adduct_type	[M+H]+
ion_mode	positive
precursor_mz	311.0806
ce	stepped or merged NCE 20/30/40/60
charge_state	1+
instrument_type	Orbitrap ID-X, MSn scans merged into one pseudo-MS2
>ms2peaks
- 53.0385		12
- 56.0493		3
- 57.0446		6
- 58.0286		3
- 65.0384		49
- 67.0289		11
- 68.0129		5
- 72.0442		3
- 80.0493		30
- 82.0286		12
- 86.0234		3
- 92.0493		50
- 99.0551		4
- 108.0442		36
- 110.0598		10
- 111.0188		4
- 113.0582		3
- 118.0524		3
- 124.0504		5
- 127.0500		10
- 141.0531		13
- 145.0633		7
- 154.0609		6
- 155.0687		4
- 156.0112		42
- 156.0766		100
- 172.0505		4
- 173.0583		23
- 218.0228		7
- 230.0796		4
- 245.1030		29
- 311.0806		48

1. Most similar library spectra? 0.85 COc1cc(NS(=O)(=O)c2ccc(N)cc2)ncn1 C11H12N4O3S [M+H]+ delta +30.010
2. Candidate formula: C12H14N4O4S
3. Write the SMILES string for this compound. COc1cc(NS(=O)(=O)c2ccc(N)cc2)nc(OC)n1
4. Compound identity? sulfadimethoxine
